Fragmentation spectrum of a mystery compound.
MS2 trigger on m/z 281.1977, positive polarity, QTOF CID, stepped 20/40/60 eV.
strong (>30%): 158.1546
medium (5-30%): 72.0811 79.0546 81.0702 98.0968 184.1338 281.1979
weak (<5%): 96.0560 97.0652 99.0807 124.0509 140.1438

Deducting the [M+H]+ adduct from the precursor gives 281.1977 - 1.0073 = 280.1904 Da.
Note: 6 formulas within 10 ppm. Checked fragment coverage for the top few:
C14H24N4O2 +1.8 ppm, 100%
C11H25FN4O3 -2.3 ppm, 75%
C12H29N2O3P -4.1 ppm, 80%
C9H25ClN8 +4.8 ppm, 78%
Result: C14H24N4O2 explains the most MS/MS signal at +1.8 ppm, RDBE 5.
Main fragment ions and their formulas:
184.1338 C10H18NO2+, loss of C4H7N3
158.1546 C9H20NO+, loss of C5H5N3O
124.0509 C5H6N3O+, loss of C9H19NO
99.0807 C6H11O+, loss of C8H14N4O
98.0968 C6H12N+, loss of C8H13N3O2
97.0652 C6H9O+, loss of C8H16N4O
81.0702 C6H9+, loss of C8H16N4O2
79.0546 C6H7+, loss of C8H18N4O2
72.0811 C4H10N+, loss of C10H15N3O2
Bond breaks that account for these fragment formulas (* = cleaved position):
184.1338 *C(=O)N(CCC)CC1CCCCO1
158.1546 *N(CCC)CC1CCCCO1
124.0509 *C(=O)Nc1cnn(C)c1
99.0807 *CC1CCCCO1
Structure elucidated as CCCN(CC1CCCCO1)C(=O)Nc1cnn(C)c1; its formula is C14H24N4O2.
Remember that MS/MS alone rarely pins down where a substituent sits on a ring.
